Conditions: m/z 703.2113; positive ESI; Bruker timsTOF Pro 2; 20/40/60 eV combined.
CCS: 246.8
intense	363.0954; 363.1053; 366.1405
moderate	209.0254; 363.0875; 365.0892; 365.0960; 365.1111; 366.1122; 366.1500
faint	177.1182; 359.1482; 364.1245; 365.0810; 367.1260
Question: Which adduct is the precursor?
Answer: [2M+Na]+
Question: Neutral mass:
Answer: 340.1102
Question: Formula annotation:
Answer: C15H18ClFN4O2
Question: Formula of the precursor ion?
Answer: C30H36Cl2F2N8NaO4+
Question: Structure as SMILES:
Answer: CC(C)(O)CNC(=O)Nc1ccnn1Cc1ccc(Cl)c(F)c1
